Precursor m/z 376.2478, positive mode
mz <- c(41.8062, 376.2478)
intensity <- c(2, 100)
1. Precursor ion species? [M+H]+
2. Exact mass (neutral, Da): 375.2410
3. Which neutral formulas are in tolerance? C12H31F2N7O4 (-0.1 ppm), C20H35F2NOS (-0.6 ppm), C22H33NO4 (-1.2 ppm), C16H34N5O3P (+1.6 ppm), C13H32F3N7S (+3.5 ppm); 13 CHNOPSFCl formulas within 5 ppm
4. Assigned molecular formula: C22H33NO4
5. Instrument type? Orbitrap ID-X
6. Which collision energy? NCE 20
